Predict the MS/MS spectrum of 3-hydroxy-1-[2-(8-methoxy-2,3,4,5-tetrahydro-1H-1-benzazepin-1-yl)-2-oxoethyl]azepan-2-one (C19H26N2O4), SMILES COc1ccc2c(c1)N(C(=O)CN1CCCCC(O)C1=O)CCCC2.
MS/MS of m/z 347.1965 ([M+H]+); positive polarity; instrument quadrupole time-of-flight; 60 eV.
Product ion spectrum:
m/e Relative annotation
67.055 8 C5H7+
70.066 28 C4H8N+
85.065 45 C5H9O+
96.081 10 C6H10N+
114.092 100 C6H12NO+
135.081 61 C9H11O+
142.087 9 C7H12NO2+
